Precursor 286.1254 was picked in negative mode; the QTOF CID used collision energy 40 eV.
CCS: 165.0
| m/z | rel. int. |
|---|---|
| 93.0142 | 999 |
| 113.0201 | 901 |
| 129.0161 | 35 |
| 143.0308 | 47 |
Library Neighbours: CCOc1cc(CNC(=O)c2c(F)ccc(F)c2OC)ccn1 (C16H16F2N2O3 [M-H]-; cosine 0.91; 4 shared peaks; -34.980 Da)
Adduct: [M-H]-
Formula: C14H19F2NO3
Smiles: COc1c(F)ccc(F)c1C(=O)NCCC(O)C(C)C
